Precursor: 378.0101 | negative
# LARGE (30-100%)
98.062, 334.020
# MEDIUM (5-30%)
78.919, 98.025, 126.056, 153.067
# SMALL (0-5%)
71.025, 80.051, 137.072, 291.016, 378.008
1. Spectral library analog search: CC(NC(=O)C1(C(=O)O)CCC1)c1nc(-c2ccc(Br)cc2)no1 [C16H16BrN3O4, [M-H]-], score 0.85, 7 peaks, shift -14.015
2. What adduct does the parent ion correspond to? [M-H]-
3. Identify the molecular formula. C15H14BrN3O4
4. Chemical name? 1-({[3-(3-bromophenyl)-1,2,4-oxadiazol-5-yl]methyl}carbamoyl)cyclobutane-1-carboxylic acid
5. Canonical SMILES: C1(C(=O)O)(C(=O)NCc2nc(-c3cccc(Br)c3)no2)CCC1
6. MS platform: Bruker timsTOF Pro 2
7. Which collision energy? stepped 20/40/60 eV
8. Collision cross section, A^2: 188.8
